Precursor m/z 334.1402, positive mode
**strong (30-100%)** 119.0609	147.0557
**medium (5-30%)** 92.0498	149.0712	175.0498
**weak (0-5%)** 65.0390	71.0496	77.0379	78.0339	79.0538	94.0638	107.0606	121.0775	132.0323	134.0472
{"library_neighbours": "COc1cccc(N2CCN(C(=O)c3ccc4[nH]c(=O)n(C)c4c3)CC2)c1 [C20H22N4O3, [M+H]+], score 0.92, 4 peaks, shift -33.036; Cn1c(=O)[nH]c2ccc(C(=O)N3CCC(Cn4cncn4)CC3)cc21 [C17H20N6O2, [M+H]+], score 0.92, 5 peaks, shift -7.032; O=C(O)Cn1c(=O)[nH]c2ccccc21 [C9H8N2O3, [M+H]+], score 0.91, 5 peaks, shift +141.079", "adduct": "[M+H]+", "neutral_mass": "333.1325", "candidate_formulas": "C16H19N3O5 (+1.4 ppm), C17H20FN3OS (+5.4 ppm), C16H19F4NO2 (-6.8 ppm), C9H19F4N7S (-8.9 ppm); 53 CHNOPSFCl formulas within 10 ppm", "formula": "C16H19N3O5", "smiles": "Cn1c(=O)[nH]c2ccc(C(=O)NC3(CC(=O)O)CCOCC3)cc21", "instrument": "Bruker timsTOF Pro 2", "collision_energy": "60 eV", "ccs": "178.8"}
